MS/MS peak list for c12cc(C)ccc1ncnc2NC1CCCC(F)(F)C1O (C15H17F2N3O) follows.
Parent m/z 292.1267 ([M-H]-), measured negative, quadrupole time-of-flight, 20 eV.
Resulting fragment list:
+ (<5%): 224.118 [C14H14N3-]; 225.100; 234.103 [C15H12N3-]. ++ (5-30%): 158.073 [C9H8N3-]; 272.120 [C15H15FN3O-]. +++ (>30%): 252.114 [C15H14N3O-]; 292.125 [C15H16F2N3O-].
CCS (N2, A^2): 189.2
